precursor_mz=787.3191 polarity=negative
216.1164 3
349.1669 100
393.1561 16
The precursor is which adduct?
[2M-H]-
So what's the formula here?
C21H22N4O4
Substructures:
carboxylic acid; amide; benzene ring; pyrazole
Best-matching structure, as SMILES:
CCCN(CC(=O)Nc1ccccc1C)C(=O)c1ccc2[nH]nc(C(=O)O)c2c1
Instrument:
Bruker timsTOF Pro 2
Energy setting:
40 eV
CCS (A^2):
284.8
